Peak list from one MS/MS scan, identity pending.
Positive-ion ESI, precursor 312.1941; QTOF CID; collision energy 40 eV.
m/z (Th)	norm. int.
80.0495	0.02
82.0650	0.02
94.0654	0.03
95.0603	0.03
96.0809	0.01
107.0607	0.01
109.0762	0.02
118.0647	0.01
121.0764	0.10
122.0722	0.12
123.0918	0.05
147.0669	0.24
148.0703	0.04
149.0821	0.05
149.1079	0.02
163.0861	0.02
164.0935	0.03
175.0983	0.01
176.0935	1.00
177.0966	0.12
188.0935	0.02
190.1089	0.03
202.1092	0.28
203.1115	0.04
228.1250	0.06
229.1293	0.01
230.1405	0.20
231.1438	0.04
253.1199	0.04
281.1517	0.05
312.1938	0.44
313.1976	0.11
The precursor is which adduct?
[M+H]+
Main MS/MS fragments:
202.1092 C10H12N5+, 176.0935 C8H10N5+, 147.0669 C7H7N4+
What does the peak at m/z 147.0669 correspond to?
C7H7N4+
Q: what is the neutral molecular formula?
C16H21N7
Rings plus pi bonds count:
10
What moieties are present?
aniline nitrogen; piperidine; pyrazole; pyrimidine
Predicted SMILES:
Cc1nc(N2CCC(c3cnn(C)c3)CC2)c2cnn(C)c2n1
Proper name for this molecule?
1-{1,6-dimethyl-1H-pyrazolo[3,4-d]pyrimidin-4-yl}-4-(1-methyl-1H-pyrazol-4-yl)piperidine
